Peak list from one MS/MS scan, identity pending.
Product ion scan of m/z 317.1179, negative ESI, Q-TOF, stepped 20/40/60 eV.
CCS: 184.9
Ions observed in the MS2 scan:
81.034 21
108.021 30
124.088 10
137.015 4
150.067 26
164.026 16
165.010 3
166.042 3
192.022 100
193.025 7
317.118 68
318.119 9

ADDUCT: [M-H]-
FORMULA: C16H19ClN4O
SMILES: CC(C)n1cc(NC(=O)N2CCc3ccc(Cl)cc3C2)cn1
